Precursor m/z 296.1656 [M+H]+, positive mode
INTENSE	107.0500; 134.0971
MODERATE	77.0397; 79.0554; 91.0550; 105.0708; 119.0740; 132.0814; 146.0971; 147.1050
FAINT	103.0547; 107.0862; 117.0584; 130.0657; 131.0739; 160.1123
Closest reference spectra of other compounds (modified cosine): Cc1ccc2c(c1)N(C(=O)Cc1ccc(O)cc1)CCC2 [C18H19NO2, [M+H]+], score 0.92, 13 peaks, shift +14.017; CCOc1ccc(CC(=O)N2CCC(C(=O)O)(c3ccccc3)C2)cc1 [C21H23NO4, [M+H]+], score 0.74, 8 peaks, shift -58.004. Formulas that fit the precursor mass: C19H21NO2 (+3.7 ppm), C14H19F2N5 (-8.6 ppm), C12H18FN7O (+8.9 ppm); 17 CHNOPSFCl formulas within 10 ppm. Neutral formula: C19H21NO2. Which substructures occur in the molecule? amide, phenol, benzene ring. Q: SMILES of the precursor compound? O=C(Cc1ccc(O)cc1)N1CCCc2c(C)cc(C)cc21. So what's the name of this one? 1-(5,7-dimethyl-1,2,3,4-tetrahydroquinolin-1-yl)-2-(4-hydroxyphenyl)ethan-1-one. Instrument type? Bruker timsTOF Pro 2. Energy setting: 60 eV. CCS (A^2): 174.2.
